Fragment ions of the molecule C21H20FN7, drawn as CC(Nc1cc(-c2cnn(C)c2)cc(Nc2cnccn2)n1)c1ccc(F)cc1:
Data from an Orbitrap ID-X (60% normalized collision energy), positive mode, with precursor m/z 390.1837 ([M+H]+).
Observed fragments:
95.049:0.05
96.055:0.04
97.039:0.04
103.054:0.62
123.060:1.00
173.082:0.12
200.093:0.03
224.093:0.03
251.105:0.10
268.131:0.11
